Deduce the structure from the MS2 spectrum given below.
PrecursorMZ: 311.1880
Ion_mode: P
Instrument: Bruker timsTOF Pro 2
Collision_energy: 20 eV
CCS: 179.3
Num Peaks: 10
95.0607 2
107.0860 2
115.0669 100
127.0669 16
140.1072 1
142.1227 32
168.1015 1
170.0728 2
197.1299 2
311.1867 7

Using [M+H]+, the arithmetic 311.1880 - 1.0073 gives 310.1807 Da for M.
Tolerance 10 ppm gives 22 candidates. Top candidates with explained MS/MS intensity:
C15H23FN4O2 +0.7 ppm, 100%
C16H27N2O2P -0.9 ppm, 100%
C8H23FN10S -1.5 ppm, 99%
C8H20F2N10O +5.7 ppm, 99%
Explained-intensity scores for C15H23FN4O2 and C16H27N2O2P are indistinguishable; the molecular formula is C15H23FN4O2 (+0.7 ppm, RDBE 6).
Top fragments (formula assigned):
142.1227 C8H16NO+, loss of C7H8FN3O
127.0669 C6H8FN2+, loss of C9H16N2O2
115.0669 C5H8FN2+, loss of C10H16N2O2
Portions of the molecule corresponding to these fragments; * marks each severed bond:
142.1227 *NC1CCC2(CC1)COC2
127.0669 *Cc1cnn(CCF)c1
115.0669 *c1cnn(CCF)c1
Compound: O=C(NCc1cnn(CCF)c1)NC1CCC2(CC1)COC2; Formula: C15H23FN4O2
